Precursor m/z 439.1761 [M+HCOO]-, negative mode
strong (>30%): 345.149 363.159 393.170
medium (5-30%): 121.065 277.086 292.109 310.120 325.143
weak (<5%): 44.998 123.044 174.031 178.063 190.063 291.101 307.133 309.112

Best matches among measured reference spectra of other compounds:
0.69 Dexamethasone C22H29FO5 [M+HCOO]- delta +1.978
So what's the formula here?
C21H27FO6
Elemental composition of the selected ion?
C22H28FO8-
Fragment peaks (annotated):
393.170 C21H26FO6-; 363.159 C20H24FO5-; 345.149 C20H22FO4-; 325.143 C20H21O4-; 310.120 C19H18O4-; 292.109 C19H16O3-; 123.044 C7H7O2-; 121.065 C8H9O-
Substructure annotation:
ketone; alcohol; steroid-type tetracycle
Canonical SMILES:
CC12C=CC(=O)C=C1CCC1C3CC(O)C(O)(C(=O)CO)C3(C)CC(O)C12F
Compound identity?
triamcinolone
Which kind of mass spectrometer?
Orbitrap ID-X
Energy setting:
NCE 15/20/60 merged
